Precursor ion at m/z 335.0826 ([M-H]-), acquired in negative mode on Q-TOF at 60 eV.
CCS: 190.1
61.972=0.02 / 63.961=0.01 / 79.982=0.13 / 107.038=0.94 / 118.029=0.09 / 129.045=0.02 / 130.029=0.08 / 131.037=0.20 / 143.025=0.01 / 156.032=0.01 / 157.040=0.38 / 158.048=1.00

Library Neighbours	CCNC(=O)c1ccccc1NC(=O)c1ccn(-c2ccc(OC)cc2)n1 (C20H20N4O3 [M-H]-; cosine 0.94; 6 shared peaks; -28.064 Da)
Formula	C14H16N4O4S
Fragments	79.982 H2NO2S-
Smiles	COc1ccc(-n2ccc(C(=O)N3CC(S(N)(=O)=O)C3)n2)cc1
